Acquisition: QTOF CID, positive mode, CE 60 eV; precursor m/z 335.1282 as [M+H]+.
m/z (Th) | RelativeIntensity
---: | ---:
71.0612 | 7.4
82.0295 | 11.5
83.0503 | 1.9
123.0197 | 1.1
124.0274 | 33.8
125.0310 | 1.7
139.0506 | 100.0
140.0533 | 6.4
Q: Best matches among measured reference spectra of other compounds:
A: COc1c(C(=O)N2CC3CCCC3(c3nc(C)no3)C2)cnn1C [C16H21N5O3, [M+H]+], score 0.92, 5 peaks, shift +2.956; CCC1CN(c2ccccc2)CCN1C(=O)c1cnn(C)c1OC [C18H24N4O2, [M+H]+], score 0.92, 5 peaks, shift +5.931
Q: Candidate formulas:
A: C10H21ClF2N4O4 (-3.0 ppm), C16H19ClN4O2 (+3.8 ppm), C8H23ClN6O4S (+5.8 ppm); 76 CHNOPSFCl formulas within 10 ppm
Q: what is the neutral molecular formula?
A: C16H19ClN4O2
Q: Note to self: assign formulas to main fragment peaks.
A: 139.0506 C6H7N2O2+, 82.0295 C4H4NO+, 71.0612 C3H7N2+
Q: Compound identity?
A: 1-(3-chlorophenyl)-4-(3-methoxy-1-methyl-1H-pyrazole-4-carbonyl)piperazine
Q: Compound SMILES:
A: COc1nn(C)cc1C(=O)N1CCN(c2cccc(Cl)c2)CC1
